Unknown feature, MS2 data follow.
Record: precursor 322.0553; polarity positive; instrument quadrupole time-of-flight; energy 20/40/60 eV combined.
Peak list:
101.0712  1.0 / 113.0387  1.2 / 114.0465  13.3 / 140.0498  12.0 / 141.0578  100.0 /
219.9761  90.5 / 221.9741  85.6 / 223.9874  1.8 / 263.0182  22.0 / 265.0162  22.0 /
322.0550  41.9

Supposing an [M+H]+ ion, M works out to 322.0553 - 1.0073 = 321.0480 Da.
Elemental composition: C14H16BrN3O, +1.1 ppm, RDBE 8.
With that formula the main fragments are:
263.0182 C12H12BrN2+, loss of C2H5NO
219.9761 C10H7BrN+, loss of C4H10N2O
141.0578 C10H7N+, loss of C4H10BrN2O
140.0498 C10H6N+, loss of C4H11BrN2O
Annotation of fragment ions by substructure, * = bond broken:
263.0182 *CN(C)Cc1cc(Br)cc2cccnc12
219.9761 *Cc1cc(Br)cc2cccnc12
141.0578 *Cc1cc(*)cc2cccnc12
140.0498 *Cc1cc(*)cc2cccnc12
Output: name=2-{[(6-bromoquinolin-8-yl)methyl](methyl)amino}-N-methylacetamide; formula=C14H16BrN3O; smiles=CNC(=O)CN(C)Cc1cc(Br)cc2cccnc12
